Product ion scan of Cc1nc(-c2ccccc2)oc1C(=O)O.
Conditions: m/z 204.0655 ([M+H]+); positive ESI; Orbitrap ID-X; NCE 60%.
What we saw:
77.0383|20 <C6H5+>
91.0539|100
95.0489|28
104.0492|82
105.0332|16
105.0696|12
130.0649|11 <C9H8N+>
160.0756|12 <C10H10NO+>
